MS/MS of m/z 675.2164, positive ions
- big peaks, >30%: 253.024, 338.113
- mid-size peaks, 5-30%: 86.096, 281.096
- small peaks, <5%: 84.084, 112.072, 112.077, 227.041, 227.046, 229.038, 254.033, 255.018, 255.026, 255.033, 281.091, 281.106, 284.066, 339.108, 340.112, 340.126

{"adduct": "[2M+H]+", "formula": "C16H17F2N3OS", "smiles": "c1ccc(F)c(Cc2cnc(NC(=O)N(C)CC3CC3)s2)c1F", "instrument": "Bruker timsTOF Pro 2", "collision_energy": "stepped 20/40/60 eV", "ccs": "246.5"}
